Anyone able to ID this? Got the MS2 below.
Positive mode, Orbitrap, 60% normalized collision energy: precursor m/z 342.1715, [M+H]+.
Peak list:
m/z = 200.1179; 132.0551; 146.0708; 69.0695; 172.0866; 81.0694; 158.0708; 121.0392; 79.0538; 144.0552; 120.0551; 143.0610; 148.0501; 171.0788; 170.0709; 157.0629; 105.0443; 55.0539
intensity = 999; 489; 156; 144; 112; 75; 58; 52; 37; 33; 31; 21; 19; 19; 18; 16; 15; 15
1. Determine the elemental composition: C18H20FN5O
2. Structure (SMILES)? Cc1nc(C)c(F)c(OCC2CCN(c3cc(C#N)ccn3)CC2)n1
